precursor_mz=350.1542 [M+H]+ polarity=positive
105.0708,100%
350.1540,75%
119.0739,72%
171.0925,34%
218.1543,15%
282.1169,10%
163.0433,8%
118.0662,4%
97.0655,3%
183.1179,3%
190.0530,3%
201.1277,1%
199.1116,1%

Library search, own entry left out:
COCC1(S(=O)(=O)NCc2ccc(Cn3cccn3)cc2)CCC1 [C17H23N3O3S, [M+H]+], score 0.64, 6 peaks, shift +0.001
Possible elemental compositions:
C12H26F3N3OS2 (0.0 ppm), C17H23N3O3S (+2.6 ppm), C14H25ClFN5S (-9.7 ppm); 61 CHNOPSFCl formulas within 10 ppm
Candidate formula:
C17H23N3O3S
Main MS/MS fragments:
171.0925 C11H11N2+; 119.0739 C8H9N+; 105.0708 C8H9+
Rings/DBs:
8
Structural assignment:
n1(Cc2ccc(CNS(=O)(=O)CC3CCOCC3)cc2)cccn1
MS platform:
Bruker timsTOF Pro 2
Energy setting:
20 eV
Collision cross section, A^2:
174.8
